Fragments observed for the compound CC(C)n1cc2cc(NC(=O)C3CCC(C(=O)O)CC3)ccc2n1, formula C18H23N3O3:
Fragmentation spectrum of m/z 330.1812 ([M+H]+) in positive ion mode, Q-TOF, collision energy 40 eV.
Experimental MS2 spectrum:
[79.055; 5% / 81.070; 50% / 107.061; 5% / 109.065; 18% / 127.076; 8% / 134.072; 100% / 252.113; 4% / 270.125; 5% / 288.135; 36%]
